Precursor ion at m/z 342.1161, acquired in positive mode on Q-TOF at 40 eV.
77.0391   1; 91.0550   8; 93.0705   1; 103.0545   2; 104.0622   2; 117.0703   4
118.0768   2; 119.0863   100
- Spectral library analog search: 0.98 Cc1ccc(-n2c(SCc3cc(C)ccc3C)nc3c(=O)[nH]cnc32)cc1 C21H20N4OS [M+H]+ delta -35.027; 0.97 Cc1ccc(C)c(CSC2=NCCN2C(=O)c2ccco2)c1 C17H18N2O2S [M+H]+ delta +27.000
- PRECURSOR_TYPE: [M+H]+
- Identify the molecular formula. C19H19NO3S
- Precursor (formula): C19H20NO3S+
- Assign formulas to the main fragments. 119.0863 C9H11+, 117.0703 C9H9+, 91.0550 C7H7+
- Are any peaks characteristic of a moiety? 91.0550 = benzyl/tropylium
- What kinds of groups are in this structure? sulfone, benzene ring
- Inferred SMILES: Cc1ccc(C)c(CS(=O)(=O)Cc2cc(-c3ccccc3)on2)c1
